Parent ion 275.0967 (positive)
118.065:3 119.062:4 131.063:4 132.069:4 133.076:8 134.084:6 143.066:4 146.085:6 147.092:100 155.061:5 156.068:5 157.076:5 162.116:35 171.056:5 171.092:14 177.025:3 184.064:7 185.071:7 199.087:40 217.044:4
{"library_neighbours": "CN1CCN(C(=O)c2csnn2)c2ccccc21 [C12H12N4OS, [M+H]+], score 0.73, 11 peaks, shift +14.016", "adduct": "[M+H]+", "formula": "C13H14N4OS", "precursor_ion": "C13H15N4OS+", "fragments": "171.092 C11H11N2+, 162.116 C10H14N2+, 147.092 C9H11N2+", "smiles": "CCN1CCN(C(=O)c2csnn2)c2ccccc21", "instrument": "Bruker timsTOF Pro 2", "collision_energy": "40 eV", "ccs": "158.7"}
